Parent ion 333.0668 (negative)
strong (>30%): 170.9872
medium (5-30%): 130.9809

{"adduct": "[M-H]-", "formula": "C14H14N4O4S", "smiles": "CN(C)c1cccc(-c2nnc(NS(=O)(=O)c3ccoc3)o2)c1", "name": "N-{5-[3-(dimethylamino)phenyl]-1,3,4-oxadiazol-2-yl}furan-3-sulfonamide", "instrument": "Bruker timsTOF Pro 2", "collision_energy": "60 eV", "ccs": "246.1"}
